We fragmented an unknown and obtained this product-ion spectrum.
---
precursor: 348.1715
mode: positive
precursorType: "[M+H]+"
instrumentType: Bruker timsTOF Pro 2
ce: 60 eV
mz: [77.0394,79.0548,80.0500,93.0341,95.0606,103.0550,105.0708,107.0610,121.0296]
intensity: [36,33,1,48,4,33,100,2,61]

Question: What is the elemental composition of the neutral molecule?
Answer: C21H21N3O2
Question: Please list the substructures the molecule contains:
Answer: amide; phenol; benzene ring; imidazole
Question: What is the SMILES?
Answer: O=C(c1cccc(O)c1)N1CCc2c(ncn2CCc2ccccc2)C1
